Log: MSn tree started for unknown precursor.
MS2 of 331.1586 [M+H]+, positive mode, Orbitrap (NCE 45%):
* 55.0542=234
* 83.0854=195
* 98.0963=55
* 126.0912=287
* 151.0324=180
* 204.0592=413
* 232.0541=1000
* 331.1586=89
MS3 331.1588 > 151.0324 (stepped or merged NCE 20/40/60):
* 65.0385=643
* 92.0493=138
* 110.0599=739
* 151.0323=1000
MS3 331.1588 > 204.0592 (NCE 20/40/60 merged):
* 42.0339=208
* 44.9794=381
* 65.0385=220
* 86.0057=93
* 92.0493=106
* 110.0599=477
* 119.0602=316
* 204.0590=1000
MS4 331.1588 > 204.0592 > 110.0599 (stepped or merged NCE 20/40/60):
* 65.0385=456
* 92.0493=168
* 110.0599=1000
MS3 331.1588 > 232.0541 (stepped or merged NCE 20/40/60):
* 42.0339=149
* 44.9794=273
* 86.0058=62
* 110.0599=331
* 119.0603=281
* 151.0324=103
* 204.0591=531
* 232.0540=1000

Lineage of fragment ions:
C17H23N4OS+ -(C10H16N2O)-> C7H7N2S+
C17H23N4OS+ -(C7H13NO)-> C10H10N3S+
C17H23N4OS+ -(C6H13N)-> C11H10N3OS+
Proposed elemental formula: C17H22N4OS. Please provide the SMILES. Cc1ccnc(Nc2nc(C)c(C(=O)N3CCC(C)CC3)s2)c1. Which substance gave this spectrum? 4-METHYL-N-[4-METHYL-5-(4-METHYLPIPERIDINE-1-CARBONYL)-1,3-THIAZOL-2-YL]PYRIDIN-2-AMINE.
